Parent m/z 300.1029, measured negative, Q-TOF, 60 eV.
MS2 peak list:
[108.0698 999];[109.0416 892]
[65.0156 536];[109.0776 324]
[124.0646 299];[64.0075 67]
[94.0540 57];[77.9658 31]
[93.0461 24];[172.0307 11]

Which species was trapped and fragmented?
[M-H]-
What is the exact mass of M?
301.1096
Formulas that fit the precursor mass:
C12H19N3O4S (+1.8 ppm), C13H12FN7O (+4.8 ppm), C14H20ClNO4 (+6.9 ppm), C14H17F2NO4 (-7.9 ppm), C9H21Cl2N5O2 (+9.8 ppm); 43 CHNOPSFCl formulas within 10 ppm
Q: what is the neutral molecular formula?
C12H19N3O4S
What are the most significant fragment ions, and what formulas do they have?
109.0776 C6H9N2-; 108.0698 C6H8N2-; 94.0540 C5H6N2-; 65.0156 C3HN2-; 64.0075 C3N2-
Predicted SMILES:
CC(C)c1ncc(S(=O)(=O)N(CCC(=O)O)C2CC2)[nH]1
Common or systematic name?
3-[N-cyclopropyl-2-(propan-2-yl)-1H-imidazole-4-sulfonamido]propanoic acid
